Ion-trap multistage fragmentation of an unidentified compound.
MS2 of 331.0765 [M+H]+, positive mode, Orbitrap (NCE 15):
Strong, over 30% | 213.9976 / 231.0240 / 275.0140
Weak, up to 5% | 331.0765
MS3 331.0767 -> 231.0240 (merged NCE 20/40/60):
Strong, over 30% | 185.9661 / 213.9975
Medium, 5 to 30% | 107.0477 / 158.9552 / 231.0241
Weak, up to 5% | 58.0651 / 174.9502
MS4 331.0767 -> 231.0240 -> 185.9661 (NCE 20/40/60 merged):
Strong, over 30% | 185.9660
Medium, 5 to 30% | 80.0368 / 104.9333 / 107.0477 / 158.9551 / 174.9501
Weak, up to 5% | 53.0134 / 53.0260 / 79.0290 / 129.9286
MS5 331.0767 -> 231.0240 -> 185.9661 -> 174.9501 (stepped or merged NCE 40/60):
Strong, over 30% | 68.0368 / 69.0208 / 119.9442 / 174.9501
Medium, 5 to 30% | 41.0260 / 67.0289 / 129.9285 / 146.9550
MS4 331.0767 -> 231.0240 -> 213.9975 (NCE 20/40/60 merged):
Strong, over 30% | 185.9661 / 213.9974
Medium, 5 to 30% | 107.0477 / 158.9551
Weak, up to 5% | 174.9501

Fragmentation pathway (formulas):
C12H20BrN4O2+ -(C5H8O2)-> C7H12BrN4+ -(C2H7N)-> C5H5BrN3+
C12H20BrN4O2+ -(C5H8O2)-> C7H12BrN4+ -(H3N)-> C7H9BrN3+
Formula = C12H19BrN4O2
Name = tert-Butyl (3-((5-bromopyrimidin-2-yl)amino)propyl)carbamate
Smiles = CC(C)(C)OC(=O)NCCCNc1ncc(Br)cn1
